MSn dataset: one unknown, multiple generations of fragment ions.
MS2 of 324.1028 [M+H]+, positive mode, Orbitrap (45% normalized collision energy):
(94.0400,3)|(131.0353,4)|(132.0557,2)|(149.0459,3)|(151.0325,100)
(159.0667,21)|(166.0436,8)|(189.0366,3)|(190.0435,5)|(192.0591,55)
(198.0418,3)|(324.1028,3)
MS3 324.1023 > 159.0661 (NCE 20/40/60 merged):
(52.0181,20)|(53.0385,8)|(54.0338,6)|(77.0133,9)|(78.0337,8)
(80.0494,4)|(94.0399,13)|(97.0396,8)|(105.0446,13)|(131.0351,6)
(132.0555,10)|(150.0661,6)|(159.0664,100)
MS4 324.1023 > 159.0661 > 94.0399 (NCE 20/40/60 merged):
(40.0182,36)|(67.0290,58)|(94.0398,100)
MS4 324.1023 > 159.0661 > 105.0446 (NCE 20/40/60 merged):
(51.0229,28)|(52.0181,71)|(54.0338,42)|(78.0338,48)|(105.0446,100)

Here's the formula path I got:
C15H14N7S+ -(C7H7N3S)-> C8H7N4+ -(C4H3N)-> C4H4N3+
C15H14N7S+ -(C7H7N3S)-> C8H7N4+ -(C2H2N2)-> C6H5N2+
formula	C15H13N7S
smiles	CN(c1ncnc2ccsc12)C1CN(c2nccnc2C#N)C1
